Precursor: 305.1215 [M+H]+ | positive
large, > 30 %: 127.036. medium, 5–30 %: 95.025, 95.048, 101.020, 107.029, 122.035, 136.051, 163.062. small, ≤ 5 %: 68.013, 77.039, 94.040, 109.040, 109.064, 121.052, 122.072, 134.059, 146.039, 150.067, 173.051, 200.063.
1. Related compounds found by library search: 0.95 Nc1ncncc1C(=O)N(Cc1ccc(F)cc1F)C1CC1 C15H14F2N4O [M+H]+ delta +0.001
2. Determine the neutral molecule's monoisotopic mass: 304.1136
3. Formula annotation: C15H14F2N4O
4. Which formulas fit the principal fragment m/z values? 163.062 C7H7N4O+; 136.051 C6H6N3O+; 127.036 C7H5F2+; 122.035 C5H4N3O+; 107.029 C7H4F+
5. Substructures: amide, benzene ring, pyrimidine, aryl fluoride
6. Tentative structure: Nc1ncncc1C(=O)N(Cc1c(F)cccc1F)C1CC1
7. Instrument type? Bruker timsTOF Pro 2
8. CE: 60 eV
9. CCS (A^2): 165.7
